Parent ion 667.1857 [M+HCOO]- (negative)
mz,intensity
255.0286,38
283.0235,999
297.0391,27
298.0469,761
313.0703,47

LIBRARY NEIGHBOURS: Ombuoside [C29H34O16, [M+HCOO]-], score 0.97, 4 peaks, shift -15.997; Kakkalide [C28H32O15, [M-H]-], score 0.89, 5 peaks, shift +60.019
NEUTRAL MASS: 622.1898
FORMULA: C29H34O15
FRAGMENTS: 313.0703 C17H13O6-, 298.0469 C16H10O6-
RDBE: 13
CLASS: Flavonoids / Flavonoid glycosides
NP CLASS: Shikimates and Phenylpropanoids > Flavonoids
SMILES: COc1ccc(-c2cc(=O)c3c(O)c(OC)c(OC4OC(COC5OC(C)C(O)C(O)C5O)C(O)C(O)C4O)cc3o2)cc1
NAME: Pectolinarin
REPORTED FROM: Cirsium japonicum, Linaria vulgaris, Cirsium rhinoceros, Linaria japonica and others
INSTRUMENT: Orbitrap ID-X
COLLISION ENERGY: NCE 60
